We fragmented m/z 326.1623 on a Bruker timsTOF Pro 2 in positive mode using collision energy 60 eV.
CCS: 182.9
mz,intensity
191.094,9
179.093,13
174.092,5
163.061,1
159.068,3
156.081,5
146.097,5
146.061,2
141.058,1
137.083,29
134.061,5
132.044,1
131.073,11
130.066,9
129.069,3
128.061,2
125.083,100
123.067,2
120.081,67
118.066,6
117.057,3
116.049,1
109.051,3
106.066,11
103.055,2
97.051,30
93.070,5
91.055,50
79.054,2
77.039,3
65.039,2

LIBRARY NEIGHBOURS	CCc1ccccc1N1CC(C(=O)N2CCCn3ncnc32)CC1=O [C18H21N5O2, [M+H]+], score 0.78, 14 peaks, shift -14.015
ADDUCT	[M+H]+
FORMULA	C17H19N5O2
PRECURSOR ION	C17H20N5O2+
SMILES	Cc1cccc(N2CC(C(=O)N3CCCn4ncnc43)CC2=O)c1
NAME	1-(3-methylphenyl)-4-{4H,5H,6H,7H-[1,2,4]triazolo[1,5-a]pyrimidine-4-carbonyl}pyrrolidin-2-one
